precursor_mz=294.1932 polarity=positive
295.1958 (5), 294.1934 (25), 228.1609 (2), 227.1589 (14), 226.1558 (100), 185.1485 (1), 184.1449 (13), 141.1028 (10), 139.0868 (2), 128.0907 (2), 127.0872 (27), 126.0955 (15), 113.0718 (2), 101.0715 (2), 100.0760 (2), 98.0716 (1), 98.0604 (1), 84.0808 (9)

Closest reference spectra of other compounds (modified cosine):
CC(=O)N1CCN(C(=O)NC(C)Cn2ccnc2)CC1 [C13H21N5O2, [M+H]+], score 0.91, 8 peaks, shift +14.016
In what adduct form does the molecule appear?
[M+H]+
What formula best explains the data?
C14H23N5O2
Elemental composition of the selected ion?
C14H24N5O2+
Product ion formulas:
226.1558 C11H20N3O2+, 184.1449 C9H18N3O+, 141.1028 C7H13N2O+, 127.0872 C6H11N2O+, 84.0808 C5H10N+
Determine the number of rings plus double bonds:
6
Which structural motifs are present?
amide, urea, imidazole
Proposed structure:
CC(=O)N1CCCN(C(=O)NC(C)Cn2ccnc2)CC1
Which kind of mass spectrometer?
Bruker timsTOF Pro 2
CE:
stepped 20/40/60 eV
CCS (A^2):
160.6
